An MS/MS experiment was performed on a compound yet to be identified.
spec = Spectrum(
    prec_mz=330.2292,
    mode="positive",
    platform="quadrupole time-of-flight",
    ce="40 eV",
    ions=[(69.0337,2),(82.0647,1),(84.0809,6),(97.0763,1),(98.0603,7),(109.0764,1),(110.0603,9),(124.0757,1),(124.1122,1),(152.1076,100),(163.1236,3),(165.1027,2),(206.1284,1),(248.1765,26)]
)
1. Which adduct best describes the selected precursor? [M+H]+
2. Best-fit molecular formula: C18H27N5O
3. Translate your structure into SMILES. Cc1cc(C)n(CC2CCCN2C(=O)CCCn2ccnc2C)n1
